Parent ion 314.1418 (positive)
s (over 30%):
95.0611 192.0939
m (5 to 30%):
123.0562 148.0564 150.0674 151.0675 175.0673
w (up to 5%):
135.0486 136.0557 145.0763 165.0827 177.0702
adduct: [M+H]+
candidate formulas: C15H23NO4S (-0.8 ppm), C16H16FN5O (+2.0 ppm), C10H18F3N5O3 (-5.3 ppm), C11H25ClN3O3P (+7.4 ppm); 34 CHNOPSFCl formulas within 10 ppm
formula: C16H16FN5O
fragments: 192.0939 C10H11FN3+, 175.0673 C10H8FN2+, 123.0562 C6H7N2O+
groups: amide; benzene ring; pyrazole; aryl fluoride
smiles: Cc1cc(CC(=O)Nc2cc(C)n(-c3cccc(F)c3)n2)n[nH]1
instrument: Bruker timsTOF Pro 2
collision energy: 40 eV
ccs: 176.6
